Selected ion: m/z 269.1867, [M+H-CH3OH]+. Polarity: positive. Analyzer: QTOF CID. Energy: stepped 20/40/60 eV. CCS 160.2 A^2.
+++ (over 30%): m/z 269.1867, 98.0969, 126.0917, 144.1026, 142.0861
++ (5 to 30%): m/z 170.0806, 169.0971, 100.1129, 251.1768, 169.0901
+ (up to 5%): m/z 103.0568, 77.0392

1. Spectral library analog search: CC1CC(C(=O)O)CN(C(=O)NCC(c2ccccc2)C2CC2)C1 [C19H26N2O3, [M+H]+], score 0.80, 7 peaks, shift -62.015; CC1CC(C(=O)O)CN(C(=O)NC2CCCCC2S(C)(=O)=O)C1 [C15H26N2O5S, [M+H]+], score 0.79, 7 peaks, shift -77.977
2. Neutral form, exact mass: 300.2049
3. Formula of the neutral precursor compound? C15H28N2O4
4. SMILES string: CCC(CC)(CNC(=O)N1CCC(C)C(C(=O)O)C1)OC
